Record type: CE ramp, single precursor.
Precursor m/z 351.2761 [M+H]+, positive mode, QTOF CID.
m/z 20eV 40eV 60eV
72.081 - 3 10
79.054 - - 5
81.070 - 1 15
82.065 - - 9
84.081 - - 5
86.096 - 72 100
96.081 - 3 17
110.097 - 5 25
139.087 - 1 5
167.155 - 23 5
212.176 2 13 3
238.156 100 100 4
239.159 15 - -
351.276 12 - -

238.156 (C12H20N3O2+) is most intense at low collision energy but is overtaken by 86.096 (C5H12N+) at high collision energy.
1. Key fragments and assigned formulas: 238.156 C12H20N3O2+, 212.176 C11H22N3O+, 167.155 C10H19N2+, 110.097 C7H12N+, 96.081 C6H10N+, 86.096 C5H12N+, 81.070 C6H9+, 72.081 C4H10N+
2. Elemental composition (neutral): C19H34N4O2
3. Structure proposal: CCN1CCC2CCC(C1)N2CC(=O)NC(=O)NC1CCCCC1C
4. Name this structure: 3-(2-{3-ethyl-3,9-diazabicyclo[4.2.1]nonan-9-yl}acetyl)-1-(2-methylcyclohexyl)urea
